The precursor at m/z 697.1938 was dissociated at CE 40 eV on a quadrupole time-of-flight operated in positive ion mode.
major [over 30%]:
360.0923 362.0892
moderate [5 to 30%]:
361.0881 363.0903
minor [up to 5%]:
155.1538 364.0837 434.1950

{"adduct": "[2M+Na]+", "formula": "C16H20ClN3OS", "groups": "amide, primary amine, benzene ring, thiazole, aryl chloride", "smiles": "CC(C)C(c1ccccc1Cl)N(C)C(=O)c1csc(CN)n1"}
